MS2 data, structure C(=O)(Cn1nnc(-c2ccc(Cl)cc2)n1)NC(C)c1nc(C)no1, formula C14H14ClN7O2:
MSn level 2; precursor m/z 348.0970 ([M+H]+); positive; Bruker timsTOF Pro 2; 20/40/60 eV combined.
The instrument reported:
> 30 %: m/z 111.0558 [C5H7N2O+]; 138.0107; 209.0360
5–30 %: m/z 138.0669 [C6H8N3O+]; 165.0200 [C9HN4+]; 180.0315; 183.0317; 236.0602; 292.0956; 320.0928
